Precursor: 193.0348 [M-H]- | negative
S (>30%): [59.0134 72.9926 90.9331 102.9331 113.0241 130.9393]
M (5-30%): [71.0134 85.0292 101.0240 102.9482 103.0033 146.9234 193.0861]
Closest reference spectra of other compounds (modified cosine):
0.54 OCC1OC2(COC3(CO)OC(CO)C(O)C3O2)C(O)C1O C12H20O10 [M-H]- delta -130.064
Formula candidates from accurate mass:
C5H5F3N4O (+2.7 ppm), C6H10O7 (-3.0 ppm), C7H11FO3S (+4.0 ppm); 4 CHNOPSFCl formulas within 5 ppm
Elemental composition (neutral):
C6H10O7
Determine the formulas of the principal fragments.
113.0241 C5H5O3-; 103.0033 C3H3O4-; 101.0240 C4H5O3-; 85.0292 C4H5O2-; 72.9926 C2HO3-; 71.0134 C3H3O2-; 59.0134 C2H3O2-
State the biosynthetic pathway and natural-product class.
Carbohydrates; Saccharides
Q: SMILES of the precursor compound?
O=CC(O)C(O)C(O)C(O)C(=O)O
Best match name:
(2S,3S,4S,5S)-2,3,4,5-tetrahydroxy-6-oxohexanoic acid
Which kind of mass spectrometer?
Orbitrap ID-X
Collision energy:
NCE 20%
